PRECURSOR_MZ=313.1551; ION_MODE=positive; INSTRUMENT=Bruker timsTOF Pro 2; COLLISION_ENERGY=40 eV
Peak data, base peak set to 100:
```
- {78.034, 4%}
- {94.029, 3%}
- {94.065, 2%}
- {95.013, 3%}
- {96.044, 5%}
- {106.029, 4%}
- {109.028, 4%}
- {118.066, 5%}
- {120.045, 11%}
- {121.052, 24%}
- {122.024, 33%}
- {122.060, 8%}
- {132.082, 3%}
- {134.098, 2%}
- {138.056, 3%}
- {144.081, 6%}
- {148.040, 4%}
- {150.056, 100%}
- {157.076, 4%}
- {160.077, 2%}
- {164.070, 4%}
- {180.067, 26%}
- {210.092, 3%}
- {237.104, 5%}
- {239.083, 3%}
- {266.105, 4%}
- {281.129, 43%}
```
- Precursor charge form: [M+H]+
- So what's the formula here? C18H20N2O3
- Substructures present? amide, methoxy, benzene ring, pyridine
- Name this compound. 1-(2-methoxyethyl)-5-(2-methyl-2,3-dihydro-1H-indole-1-carbonyl)-1,2-dihydropyridin-2-one
- Deduced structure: c1(C(=O)N2c3ccccc3CC2C)ccc(=O)n(CCOC)c1
